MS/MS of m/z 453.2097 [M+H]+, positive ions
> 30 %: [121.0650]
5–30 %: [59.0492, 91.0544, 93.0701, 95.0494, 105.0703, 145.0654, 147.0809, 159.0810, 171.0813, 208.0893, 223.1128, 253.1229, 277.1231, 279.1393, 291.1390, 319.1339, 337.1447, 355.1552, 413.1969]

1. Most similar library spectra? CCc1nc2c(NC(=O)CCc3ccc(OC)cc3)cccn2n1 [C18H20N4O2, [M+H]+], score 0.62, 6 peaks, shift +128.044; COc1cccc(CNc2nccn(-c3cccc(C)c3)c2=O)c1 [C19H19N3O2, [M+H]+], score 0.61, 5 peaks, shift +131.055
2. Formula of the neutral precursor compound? C24H30F2O6
3. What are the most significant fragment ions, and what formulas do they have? 337.1447 C18H22FO5+; 291.1390 C17H20FO3+; 253.1229 C17H17O2+; 121.0650 C8H9O+; 91.0544 C7H7+
4. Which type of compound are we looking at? Lipids and lipid-like molecules > Steroids and steroid derivatives > Hydroxysteroids
5. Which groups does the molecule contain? ketone, alcohol, steroid-type tetracycle
6. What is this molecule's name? Fluocinolone acetonide
7. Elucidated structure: CC1(C)OC2CC3C4CC(F)C5=CC(=O)C=CC5(C)C4(F)C(O)CC3(C)C2(C(=O)CO)O1
8. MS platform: Orbitrap ID-X
9. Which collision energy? merged NCE 15/20/60
